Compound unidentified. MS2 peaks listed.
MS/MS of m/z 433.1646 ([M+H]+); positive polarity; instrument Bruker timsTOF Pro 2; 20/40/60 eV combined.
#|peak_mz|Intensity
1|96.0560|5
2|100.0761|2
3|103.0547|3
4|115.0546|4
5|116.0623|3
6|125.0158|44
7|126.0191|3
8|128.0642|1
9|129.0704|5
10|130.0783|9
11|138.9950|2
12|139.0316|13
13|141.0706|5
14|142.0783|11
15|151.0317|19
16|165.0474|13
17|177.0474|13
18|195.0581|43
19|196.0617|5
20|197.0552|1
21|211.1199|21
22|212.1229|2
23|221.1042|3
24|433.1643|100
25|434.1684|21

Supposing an [M+H]+ ion, M works out to 433.1646 - 1.0073 = 432.1573 Da.
Elemental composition C21H25ClN4O4 (+2.1 ppm, RDBE 11), picked from 209 formulas within 10 ppm.
Product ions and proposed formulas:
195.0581 C11H12ClO+, loss of C10H14N4O3
177.0474 C11H10Cl+, loss of C10H16N4O4
165.0474 C10H10Cl+, loss of C11H16N4O4
151.0317 C9H8Cl+, loss of C12H18N4O4
142.0783 C11H10+, loss of C10H16ClN4O4
139.0316 C8H8Cl+, loss of C13H18N4O4
125.0158 C7H6Cl+, loss of C14H20N4O4; chlorobenzyl
The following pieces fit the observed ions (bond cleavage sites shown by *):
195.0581 *C1(c2ccccc2Cl)CCOCC1
Final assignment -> 4-(2-chlorophenyl)-N-{1-[2-(morpholin-4-yl)-2-oxoethyl]-1H-pyrazol-3-yl}oxane-4-carboxamide, C21H25ClN4O4, O=C(Cn1ccc(NC(=O)C2(c3ccccc3Cl)CCOCC2)n1)N1CCOCC1
